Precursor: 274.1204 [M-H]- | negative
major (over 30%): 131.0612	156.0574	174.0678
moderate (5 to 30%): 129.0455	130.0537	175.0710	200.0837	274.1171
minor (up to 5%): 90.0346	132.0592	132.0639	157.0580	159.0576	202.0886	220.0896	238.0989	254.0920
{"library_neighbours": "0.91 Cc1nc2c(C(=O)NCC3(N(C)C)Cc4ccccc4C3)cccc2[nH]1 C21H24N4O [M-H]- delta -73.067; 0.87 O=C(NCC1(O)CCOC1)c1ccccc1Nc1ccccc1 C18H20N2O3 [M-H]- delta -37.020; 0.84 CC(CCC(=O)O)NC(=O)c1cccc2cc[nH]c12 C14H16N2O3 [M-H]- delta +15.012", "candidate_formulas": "C9H20F3N3OS (-0.9 ppm), C6H19ClFN7O2 (+1.4 ppm), C14H17N3O3 (+2.5 ppm), C12H14FN7 (-6.5 ppm), C14H20ClF2N (+8.9 ppm); 17 CHNOPSFCl formulas within 10 ppm", "formula": "C14H17N3O3", "name": "N-[(1R,3R,4S)-3,4-dihydroxycyclopentyl]-2-methyl-1H-1,3-benzodiazole-4-carboxamide", "smiles": "Cc1nc2c(C(=O)NC3CC(O)C(O)C3)cccc2[nH]1", "instrument": "Bruker timsTOF Pro 2", "collision_energy": "40 eV", "ccs": "171.1"}
